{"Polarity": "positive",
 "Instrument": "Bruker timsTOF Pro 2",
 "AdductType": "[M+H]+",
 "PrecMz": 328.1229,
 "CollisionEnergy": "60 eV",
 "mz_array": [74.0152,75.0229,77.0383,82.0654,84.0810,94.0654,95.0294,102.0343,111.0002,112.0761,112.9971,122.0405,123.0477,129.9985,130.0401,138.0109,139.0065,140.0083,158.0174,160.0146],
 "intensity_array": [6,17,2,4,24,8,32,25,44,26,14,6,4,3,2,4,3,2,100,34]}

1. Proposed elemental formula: C15H19ClFN3O2
2. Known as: 1-{2-[(2-chloro-6-fluorophenyl)amino]acetyl}-N-methylpiperidine-4-carboxamide
3. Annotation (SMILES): CNC(=O)C1CCN(C(=O)CNc2c(F)cccc2Cl)CC1
